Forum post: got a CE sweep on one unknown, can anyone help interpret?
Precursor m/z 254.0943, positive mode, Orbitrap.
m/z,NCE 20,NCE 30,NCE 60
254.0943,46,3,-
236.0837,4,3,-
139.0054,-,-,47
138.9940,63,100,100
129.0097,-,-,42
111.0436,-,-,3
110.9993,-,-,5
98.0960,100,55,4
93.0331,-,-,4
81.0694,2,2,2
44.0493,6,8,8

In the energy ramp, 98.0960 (C6H12N+) starts as the base peak and 138.9940 (C7H4ClO+) ends as it.
Which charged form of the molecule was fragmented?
[M+H]+
Top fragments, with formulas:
138.9940 C7H4ClO+; 98.0960 C6H12N+
Q: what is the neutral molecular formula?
C13H16ClNO2
Inferred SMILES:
O=C(c1ccc(Cl)cc1)N1CCCCC1CO
